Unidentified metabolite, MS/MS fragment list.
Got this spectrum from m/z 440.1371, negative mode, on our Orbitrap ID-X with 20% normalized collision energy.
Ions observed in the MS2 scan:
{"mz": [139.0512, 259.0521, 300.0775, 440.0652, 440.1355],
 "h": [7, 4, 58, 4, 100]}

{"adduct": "[M-H]-", "neutral_mass": "441.1446", "precursor_ion": "C19H21F3N5O2S-", "fragments": "139.0512 C6H7N2O2-", "formula": "C19H22F3N5O2S", "rdbe": "10", "class": "Organic acids and derivatives > Carboxylic acids and derivatives > Amino acids, peptides, and analogues", "groups": "amide; urea; pyridine; pyrrolidine; thiazole; trifluoromethyl", "smiles": "c1cc(-c2sc(NC(=O)N3CCCC3C(N)=O)nc2C)cc(C(C)(C)C(F)(F)F)n1", "name": "alpelisib"}
